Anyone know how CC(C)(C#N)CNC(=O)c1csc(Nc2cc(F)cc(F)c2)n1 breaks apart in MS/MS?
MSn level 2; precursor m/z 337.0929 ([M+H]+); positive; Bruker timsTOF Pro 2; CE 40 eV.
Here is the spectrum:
strong (>30%): 211.015 [C9H5F2N2S+] 239.009 [C10H5F2N2OS+]
medium (5-30%): 140.031 169.988 170.996 184.004
weak (<5%): 113.021 [C6H3F2+] 126.015 [C6H2F2N+] 144.992 238.025 [C10H6F2N3S+] 257.021
CCS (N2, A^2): 182.4
